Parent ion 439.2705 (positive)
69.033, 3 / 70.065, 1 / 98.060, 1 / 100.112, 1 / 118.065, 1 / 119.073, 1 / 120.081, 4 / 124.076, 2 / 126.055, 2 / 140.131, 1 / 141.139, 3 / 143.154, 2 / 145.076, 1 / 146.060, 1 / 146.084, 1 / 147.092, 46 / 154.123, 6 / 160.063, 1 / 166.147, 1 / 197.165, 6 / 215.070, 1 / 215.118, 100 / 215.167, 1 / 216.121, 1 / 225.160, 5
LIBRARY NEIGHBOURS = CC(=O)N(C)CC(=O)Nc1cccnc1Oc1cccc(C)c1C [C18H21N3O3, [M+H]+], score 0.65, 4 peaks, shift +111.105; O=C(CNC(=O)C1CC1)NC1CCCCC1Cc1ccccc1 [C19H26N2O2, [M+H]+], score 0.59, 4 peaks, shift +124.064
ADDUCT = [M+H]+
NEUTRAL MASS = 438.2631
CANDIDATE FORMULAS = C24H42Cl2F2 (+0.1 ppm), C25H34N4O3 (+0.3 ppm), C12H33F3N10O4 (-1.4 ppm), C19H40Cl2N6O (-1.9 ppm); 36 CHNOPSFCl formulas within 5 ppm
FORMULA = C25H34N4O3
FRAGMENTS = 215.118 C13H15N2O+; 197.165 C11H21N2O+; 147.092 C9H11N2+
SMILES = CCCCN1CCN(C(=O)C2CC(=O)N(c3ccc4c(c3)CCN4C(=O)C3CC3)C2)CC1
NAME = 4-(4-BUTYLPIPERAZINE-1-CARBONYL)-1-(1-CYCLOPROPANECARBONYL-2,3-DIHYDRO-1H-INDOL-5-YL)PYRROLIDIN-2-ONE
INSTRUMENT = Orbitrap ID-X
COLLISION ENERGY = NCE 60
